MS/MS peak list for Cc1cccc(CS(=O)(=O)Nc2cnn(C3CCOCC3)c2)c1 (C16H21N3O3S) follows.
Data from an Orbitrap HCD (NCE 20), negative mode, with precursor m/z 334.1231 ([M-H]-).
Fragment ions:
334.1221=100 | 229.0518=11 | 79.9567=5 | 63.9619=2.
